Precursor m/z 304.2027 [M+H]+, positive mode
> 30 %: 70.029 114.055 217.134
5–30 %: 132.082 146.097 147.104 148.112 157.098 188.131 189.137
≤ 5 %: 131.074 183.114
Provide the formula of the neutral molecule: C17H25N3O2
Main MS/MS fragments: 217.134 C13H17N2O+; 148.112 C10H14N+; 146.097 C10H12N+; 114.055 C5H8NO2+; 70.029 C3H4NO+
Q: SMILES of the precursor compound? Cc1cc(C)cc(N2CCN(C(=O)N3CCOCC3)CC2)c1
Which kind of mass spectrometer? Bruker timsTOF Pro 2
Energy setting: 40 eV
CCS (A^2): 172.9
